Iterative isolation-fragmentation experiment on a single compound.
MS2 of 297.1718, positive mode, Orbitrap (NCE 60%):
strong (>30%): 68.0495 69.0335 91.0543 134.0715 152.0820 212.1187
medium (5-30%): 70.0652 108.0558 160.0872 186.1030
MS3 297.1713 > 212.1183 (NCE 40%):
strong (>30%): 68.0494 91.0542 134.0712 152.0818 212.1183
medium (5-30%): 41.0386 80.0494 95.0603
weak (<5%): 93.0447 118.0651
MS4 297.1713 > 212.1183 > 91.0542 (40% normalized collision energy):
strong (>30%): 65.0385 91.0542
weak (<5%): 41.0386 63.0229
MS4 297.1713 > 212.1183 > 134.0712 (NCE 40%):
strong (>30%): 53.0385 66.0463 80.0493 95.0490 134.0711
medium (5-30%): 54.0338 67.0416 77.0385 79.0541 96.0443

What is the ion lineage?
C17H21N4O+ -(C4H7NO)-> C13H14N3+ -(C6H7N3)-> C7H7+
C17H21N4O+ -(C4H7NO)-> C13H14N3+ -(C6H6)-> C7H8N3+
adduct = [M+H]+
formula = C17H20N4O
smiles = c1cccc(Cc2nnc3n2CC(NC(=O)C2CC2)CC3)c1
